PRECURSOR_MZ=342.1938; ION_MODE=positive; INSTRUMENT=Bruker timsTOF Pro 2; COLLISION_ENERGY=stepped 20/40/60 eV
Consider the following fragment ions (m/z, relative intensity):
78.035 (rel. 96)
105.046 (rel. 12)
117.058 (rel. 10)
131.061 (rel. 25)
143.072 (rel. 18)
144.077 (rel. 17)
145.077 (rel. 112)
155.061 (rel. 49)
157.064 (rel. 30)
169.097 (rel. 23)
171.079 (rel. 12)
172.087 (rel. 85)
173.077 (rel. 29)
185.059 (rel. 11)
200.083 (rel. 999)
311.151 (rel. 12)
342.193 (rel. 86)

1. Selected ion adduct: [M+H]+
2. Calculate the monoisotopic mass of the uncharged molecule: 341.1852
3. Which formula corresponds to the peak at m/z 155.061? C10H7N2+
4. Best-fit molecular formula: C18H23N5O2
5. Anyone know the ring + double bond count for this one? 10
6. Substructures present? amide; pyridine; piperidine; pyrazole
7. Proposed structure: CCc1c(C(=O)N2CCCC(C(=O)NC)C2)cnn1-c1ccccn1
